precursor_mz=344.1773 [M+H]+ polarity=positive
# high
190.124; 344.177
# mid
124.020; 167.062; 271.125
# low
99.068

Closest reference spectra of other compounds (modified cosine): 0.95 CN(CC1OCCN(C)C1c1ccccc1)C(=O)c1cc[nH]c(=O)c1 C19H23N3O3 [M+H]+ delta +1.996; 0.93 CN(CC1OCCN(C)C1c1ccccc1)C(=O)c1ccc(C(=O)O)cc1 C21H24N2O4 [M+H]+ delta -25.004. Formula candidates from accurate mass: C19H22FN3O2 (+1.2 ppm), C9H20F3N9O2 (+2.4 ppm), C14H31ClNO4P (+6.1 ppm); 41 CHNOPSFCl formulas within 10 ppm. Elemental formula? C19H22FN3O2. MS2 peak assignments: 271.125 C16H16FN2O+, 167.062 C8H8FN2O+, 124.020 C6H3FNO+, 99.068 C5H9NO+. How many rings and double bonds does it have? 10. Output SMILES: CN(CC1OCCN(C)C1c1ccccc1)C(=O)c1cncc(F)c1. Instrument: Bruker timsTOF Pro 2. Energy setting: 20 eV. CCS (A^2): 184.3.
